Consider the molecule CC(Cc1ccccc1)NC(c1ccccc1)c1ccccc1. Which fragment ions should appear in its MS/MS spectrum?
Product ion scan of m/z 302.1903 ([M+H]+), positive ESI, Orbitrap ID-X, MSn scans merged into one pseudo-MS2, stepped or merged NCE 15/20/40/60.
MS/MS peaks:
m/z 128.062   7%, 150.046   8%, 152.062   42%, 163.054   10%, 164.062   11%, 165.070   63%, 166.078   13%, 167.085   100%.
